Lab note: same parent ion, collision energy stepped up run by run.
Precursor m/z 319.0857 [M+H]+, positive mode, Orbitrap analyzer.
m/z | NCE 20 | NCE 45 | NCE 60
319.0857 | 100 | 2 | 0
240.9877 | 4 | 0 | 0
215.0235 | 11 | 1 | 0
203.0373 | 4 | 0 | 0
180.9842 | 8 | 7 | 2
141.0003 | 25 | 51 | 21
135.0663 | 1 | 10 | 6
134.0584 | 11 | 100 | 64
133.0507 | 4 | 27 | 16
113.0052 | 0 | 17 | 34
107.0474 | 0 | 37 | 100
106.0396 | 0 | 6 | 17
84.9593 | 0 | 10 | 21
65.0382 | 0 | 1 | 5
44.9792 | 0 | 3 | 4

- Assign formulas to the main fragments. 141.0003 C6H5O2S+, 134.0584 C6H6N4+, 133.0507 C6H5N4+, 113.0052 C5H5OS+
- Elemental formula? C14H14N4O3S
- SMILES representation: CCOc1ccccc1S(=O)(=O)Nc1cnc2ccnn2c1
